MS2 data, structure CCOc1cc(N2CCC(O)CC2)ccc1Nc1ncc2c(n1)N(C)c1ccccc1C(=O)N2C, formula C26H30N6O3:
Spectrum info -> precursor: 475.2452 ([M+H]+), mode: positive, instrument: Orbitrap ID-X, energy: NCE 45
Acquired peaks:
214.0980	999	C12H12N3O+
475.2466	825	C26H31N6O3+
417.2055	758	C23H25N6O2+
446.2076	739	C24H26N6O3+
221.1414	571	C13H19NO2+
390.1822	505
345.1472	446
400.1783	331	C23H22N5O2+
429.2054	319	C24H25N6O2+
445.2113	263	C25H27N5O3+
411.1932	200	C24H23N6O+
457.2357	195	C26H29N6O2+
342.1360	174	C20H16N5O+
430.2085	172
403.1897	168	C22H23N6O2+
388.1666	164
